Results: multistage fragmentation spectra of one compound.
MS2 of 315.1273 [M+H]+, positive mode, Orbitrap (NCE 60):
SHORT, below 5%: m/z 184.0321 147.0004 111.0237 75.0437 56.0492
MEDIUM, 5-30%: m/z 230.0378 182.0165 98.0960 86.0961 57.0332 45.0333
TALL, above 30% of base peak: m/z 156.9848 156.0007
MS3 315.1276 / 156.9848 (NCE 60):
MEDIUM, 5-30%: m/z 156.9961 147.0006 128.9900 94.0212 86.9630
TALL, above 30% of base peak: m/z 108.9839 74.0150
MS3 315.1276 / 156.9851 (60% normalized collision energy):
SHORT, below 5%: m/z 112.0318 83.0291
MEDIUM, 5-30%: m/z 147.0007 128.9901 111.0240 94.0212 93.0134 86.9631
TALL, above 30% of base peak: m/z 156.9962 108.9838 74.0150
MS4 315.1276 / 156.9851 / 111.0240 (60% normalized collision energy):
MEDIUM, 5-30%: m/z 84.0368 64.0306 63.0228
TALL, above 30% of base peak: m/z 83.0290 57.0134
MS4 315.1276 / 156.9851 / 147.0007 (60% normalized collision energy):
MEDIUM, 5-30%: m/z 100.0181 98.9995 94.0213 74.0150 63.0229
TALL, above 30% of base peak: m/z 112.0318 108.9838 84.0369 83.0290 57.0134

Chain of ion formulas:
C15H21ClFN2O2+, minus C8H18N2O gives C7H3ClFO+
C15H21ClFN2O2+, minus C8H18N2O gives C7H3ClFO+
FORMULA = C15H20ClFN2O2
SMILES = O=C(NC(CO)CN1CCCCC1)c1cc(F)cc(Cl)c1
